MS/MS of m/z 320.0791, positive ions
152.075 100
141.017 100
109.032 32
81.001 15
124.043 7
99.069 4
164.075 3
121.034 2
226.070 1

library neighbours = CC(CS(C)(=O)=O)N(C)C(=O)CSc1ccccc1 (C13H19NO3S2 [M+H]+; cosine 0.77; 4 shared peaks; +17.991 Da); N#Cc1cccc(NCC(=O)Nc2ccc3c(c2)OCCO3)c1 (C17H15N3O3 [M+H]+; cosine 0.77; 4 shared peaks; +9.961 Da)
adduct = [M+H]+
candidate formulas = C14H14N3O4P (-1.2 ppm), C13H18FNO3S2 (+1.9 ppm), C16H9F4N3 (-4.5 ppm), C8H19ClN3O6P (+5.7 ppm); 65 CHNOPSFCl formulas within 10 ppm
formula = C13H18FNO3S2
groups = amide, sulfone, thioether, benzene ring, aryl fluoride
name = N-[2-(ethanesulfonyl)ethyl]-2-[(4-fluorophenyl)sulfanyl]-N-methylacetamide
smiles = CCS(=O)(=O)CCN(C)C(=O)CSc1ccc(F)cc1
instrument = Bruker timsTOF Pro 2
collision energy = 40 eV
ccs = 165.9
